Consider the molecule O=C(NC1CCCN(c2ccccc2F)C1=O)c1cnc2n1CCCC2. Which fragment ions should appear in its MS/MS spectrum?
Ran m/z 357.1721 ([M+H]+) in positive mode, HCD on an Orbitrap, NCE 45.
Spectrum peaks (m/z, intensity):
dominant, 30-100%	166.0976 [C8H12N3O+], 164.0871 [C10H11FN+]
intermediate, 5-30%	149.0710 [C8H9N2O+], 123.0916 [C7H11N2+]
